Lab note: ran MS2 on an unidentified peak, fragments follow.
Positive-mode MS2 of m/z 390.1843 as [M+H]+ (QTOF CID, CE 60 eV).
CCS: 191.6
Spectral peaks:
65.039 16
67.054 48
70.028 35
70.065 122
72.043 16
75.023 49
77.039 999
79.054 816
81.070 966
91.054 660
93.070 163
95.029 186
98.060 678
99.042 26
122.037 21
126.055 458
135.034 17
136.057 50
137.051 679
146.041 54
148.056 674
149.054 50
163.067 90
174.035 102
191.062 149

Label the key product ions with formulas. 137.051 C7H6FN2+; 126.055 C6H8NO2+; 98.060 C5H8NO+; 95.029 C6H4F+; 91.054 C7H7+; 81.070 C6H9+; 79.054 C6H7+; 77.039 C6H5+. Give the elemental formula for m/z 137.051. C7H6FN2+. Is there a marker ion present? 77.039 = phenyl. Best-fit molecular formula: C20H24FN3O4. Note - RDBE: 10. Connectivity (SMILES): O1CCC2(CCOCCN2C(=O)CCc2nc(-c3ccc(F)cc3)no2)CC1.
